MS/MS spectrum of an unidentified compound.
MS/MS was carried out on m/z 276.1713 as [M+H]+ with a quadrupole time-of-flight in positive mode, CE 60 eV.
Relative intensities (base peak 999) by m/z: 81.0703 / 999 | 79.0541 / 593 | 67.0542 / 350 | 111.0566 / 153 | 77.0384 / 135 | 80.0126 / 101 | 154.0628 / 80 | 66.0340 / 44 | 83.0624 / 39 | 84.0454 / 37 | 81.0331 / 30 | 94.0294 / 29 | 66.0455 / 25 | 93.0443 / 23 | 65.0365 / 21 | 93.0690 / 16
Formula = C15H21N3O2
Rdbe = 7
Groups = amide
Smiles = CC(NC(=O)c1ccc(=O)n(C)n1)C1CC2CCC1C2
